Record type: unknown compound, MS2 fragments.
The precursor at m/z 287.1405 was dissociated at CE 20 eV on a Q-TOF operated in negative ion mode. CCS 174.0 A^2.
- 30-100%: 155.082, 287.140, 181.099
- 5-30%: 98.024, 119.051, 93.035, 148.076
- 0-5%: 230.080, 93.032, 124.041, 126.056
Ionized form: [M-H]-
What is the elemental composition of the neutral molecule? C16H20N2O3
Write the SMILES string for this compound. CCN1CC(C(=O)NC2COc3ccccc3C2)CC1=O
